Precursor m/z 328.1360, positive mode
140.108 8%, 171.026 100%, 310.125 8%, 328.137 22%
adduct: [M+H]+
neutral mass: 327.1282
formula: C16H19F2NO4
fragments: 310.125 C16H18F2NO3+; 171.026 C8H5F2O2+; 140.108 C8H14NO+
smiles: O=C(O)CCC1CCCCN1C(=O)c1cccc(OC(F)F)c1
instrument: Bruker timsTOF Pro 2
collision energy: 20 eV
ccs: 170.6
